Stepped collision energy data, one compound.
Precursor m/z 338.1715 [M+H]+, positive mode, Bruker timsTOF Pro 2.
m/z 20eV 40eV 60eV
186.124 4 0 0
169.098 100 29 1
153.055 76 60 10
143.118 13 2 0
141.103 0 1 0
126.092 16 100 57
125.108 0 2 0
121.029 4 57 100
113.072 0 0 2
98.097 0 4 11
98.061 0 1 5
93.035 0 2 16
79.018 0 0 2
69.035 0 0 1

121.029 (C7H5O2+) becomes the base peak at high energy, while 169.098 (C8H13N2O2+) holds that role at low energy.
Identify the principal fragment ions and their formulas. 169.098 C8H13N2O2+; 153.055 C8H9O3+; 143.118 C7H15N2O+; 126.092 C7H12NO+; 121.029 C7H5O2+; 98.097 C6H12N+; 93.035 C6H5O+
What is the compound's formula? C16H23N3O5
What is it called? methyl 2-methyl-5-[({[1-(2-oxopyrrolidin-1-yl)propan-2-yl]carbamoyl}amino)methyl]furan-3-carboxylate
Output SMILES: COC(=O)c1cc(CNC(=O)NC(C)CN2CCCC2=O)oc1C
